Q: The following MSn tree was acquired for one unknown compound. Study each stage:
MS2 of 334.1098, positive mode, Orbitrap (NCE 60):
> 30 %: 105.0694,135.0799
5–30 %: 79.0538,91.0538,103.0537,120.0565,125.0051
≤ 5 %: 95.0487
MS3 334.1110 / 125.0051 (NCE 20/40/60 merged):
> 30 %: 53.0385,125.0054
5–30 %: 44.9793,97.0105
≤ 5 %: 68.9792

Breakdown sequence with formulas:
C17H20NO4S+, minus C11H15NO3 gives C6H5OS+
1. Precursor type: [M+H]+
2. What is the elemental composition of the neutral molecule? C17H19NO4S
3. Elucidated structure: COc1ccc(C(C)NC(=O)COC(=O)c2sccc2C)cc1
